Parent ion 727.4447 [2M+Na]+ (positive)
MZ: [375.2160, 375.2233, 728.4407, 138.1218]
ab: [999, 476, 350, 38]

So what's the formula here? C21H28N4O
Instrument: Bruker timsTOF Pro 2
Energy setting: 20 eV
Collision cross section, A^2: 271.5
